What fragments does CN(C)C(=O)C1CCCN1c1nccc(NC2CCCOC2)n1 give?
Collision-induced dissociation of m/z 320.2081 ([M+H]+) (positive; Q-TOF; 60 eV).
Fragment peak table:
67.0542 (rel. 67)[C5H7+] 85.0648 (rel. 93)[C5H9O+] 94.0402 (rel. 121)[C4H4N3+] 146.0716 (rel. 152)[C8H8N3+]
147.0666 (rel. 50)[C7H7N4+] 148.0745 (rel. 281) 161.0826 (rel. 140)[C8H9N4+] 163.0983 (rel. 1000)[C8H11N4+]
175.0980 (rel. 84)[C9H11N4+] 191.1294 (rel. 78)[C10H15N4+] 203.1285 (rel. 67)[C11H15N4+] 247.1560 (rel. 691)[C13H19N4O+]
Ion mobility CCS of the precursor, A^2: 176.4
